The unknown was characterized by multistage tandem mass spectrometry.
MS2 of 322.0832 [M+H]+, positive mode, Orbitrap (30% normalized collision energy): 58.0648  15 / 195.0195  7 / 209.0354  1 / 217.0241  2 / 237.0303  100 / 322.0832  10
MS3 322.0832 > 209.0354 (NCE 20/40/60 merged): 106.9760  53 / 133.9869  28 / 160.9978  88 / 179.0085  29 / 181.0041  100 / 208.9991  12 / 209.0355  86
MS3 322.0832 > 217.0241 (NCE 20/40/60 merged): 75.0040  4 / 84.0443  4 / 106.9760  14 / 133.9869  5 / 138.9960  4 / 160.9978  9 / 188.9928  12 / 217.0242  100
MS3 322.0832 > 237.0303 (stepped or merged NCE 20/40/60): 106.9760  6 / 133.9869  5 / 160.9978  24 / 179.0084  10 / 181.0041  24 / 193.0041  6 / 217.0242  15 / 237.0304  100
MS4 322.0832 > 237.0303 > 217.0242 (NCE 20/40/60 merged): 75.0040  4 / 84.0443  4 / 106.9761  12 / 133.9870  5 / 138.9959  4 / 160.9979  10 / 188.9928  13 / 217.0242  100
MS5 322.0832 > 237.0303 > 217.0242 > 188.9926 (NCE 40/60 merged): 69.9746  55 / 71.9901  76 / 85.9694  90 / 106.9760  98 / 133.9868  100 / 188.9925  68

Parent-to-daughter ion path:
C12H15F3N3O2S+ -(C5H7NO2)-> C7H8F3N2S+
C12H15F3N3O2S+ -(C4H8FNO)-> C8H7F2N2OS+
C12H15F3N3O2S+ -(C4H7NO)-> C8H8F3N2OS+ -(FH)-> C8H7F2N2OS+ -(C2H4)-> C6H3F2N2OS+
1. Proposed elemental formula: C12H14F3N3O2S
2. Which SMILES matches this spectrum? O=C(NC1CC1)C1CN(c2nc(C(F)(F)F)cs2)CCO1
